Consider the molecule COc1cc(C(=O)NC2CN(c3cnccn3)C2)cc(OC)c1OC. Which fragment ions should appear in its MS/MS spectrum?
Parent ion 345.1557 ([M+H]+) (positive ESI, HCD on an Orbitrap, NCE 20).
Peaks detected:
[108.0555,2] C5H6N3+
[134.0711,46] C7H8N3+
[152.0816,6]
[195.0651,31] C10H11O4+
[345.1550,100] C17H21N4O4+
